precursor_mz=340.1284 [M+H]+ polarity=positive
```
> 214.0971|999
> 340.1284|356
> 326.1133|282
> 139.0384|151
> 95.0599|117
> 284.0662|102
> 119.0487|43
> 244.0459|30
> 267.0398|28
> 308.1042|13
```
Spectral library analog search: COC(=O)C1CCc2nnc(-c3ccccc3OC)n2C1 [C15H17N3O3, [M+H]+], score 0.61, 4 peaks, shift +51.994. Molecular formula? C18H17N3O4. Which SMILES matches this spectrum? COC(=O)c1ccc(Cn2nc(C3CC3)n(-c3ccccc3)c2=O)o1. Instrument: Orbitrap ID-X. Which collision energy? NCE 20%.
